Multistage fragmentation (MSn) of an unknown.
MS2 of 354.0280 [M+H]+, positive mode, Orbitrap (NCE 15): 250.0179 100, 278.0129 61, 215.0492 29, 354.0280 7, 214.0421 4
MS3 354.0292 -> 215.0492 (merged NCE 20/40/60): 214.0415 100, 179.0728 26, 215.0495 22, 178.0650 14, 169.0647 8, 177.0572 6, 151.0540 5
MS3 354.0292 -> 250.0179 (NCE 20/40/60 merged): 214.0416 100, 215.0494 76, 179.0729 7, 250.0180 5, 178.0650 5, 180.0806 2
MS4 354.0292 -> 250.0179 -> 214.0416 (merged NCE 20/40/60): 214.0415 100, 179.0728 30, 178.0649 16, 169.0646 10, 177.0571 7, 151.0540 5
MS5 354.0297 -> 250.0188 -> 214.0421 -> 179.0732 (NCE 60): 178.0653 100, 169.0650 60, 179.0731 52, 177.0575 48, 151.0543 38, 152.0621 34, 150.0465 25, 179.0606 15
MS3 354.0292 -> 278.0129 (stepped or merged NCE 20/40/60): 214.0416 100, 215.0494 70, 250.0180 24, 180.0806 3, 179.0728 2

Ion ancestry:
C16H14Cl2NO4+ -(C3H4O4)-> C13H10Cl2N+ -(ClH)-> C13H9ClN+ -(Cl)-> C13H9N+
C16H14Cl2NO4+ -(C2H4O3)-> C14H10Cl2NO+
FORMULA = C16H13Cl2NO4
SMILES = O=C(O)COC(=O)Cc1ccccc1Nc1c(Cl)cccc1Cl
NAME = Aceclofenac
